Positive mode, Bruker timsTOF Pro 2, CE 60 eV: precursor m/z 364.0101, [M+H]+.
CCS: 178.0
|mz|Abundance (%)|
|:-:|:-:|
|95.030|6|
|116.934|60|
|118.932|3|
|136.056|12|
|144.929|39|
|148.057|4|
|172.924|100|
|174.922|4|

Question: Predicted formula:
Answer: C15H11BrFN3O2
Question: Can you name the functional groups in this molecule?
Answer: amide, benzene ring, furan, pyrazole, aryl fluoride, aryl bromide
Question: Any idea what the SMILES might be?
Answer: Cc1c(NC(=O)c2coc(Br)c2)cnn1-c1ccccc1F
